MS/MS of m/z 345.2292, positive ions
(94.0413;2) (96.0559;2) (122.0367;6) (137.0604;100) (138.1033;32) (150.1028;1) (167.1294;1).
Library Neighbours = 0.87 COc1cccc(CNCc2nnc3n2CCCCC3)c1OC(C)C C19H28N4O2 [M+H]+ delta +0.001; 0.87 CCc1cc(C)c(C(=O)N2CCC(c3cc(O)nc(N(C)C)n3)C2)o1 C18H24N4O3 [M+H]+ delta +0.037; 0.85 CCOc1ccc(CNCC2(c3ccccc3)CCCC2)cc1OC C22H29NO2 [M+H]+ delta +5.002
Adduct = [M+H]+
Formula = C19H28N4O2
Fragments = 138.1033 C7H12N3+, 137.0604 C8H9O2+
Smiles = COc1cc(CNCc2nnc3n2CCCCC3)ccc1OC(C)C
Name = {[3-methoxy-4-(propan-2-yloxy)phenyl]methyl}({5H,6H,7H,8H,9H-[1,2,4]triazolo[4,3-a]azepin-3-yl}methyl)amine
Instrument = Bruker timsTOF Pro 2
Collision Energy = 40 eV
Ccs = 178.8
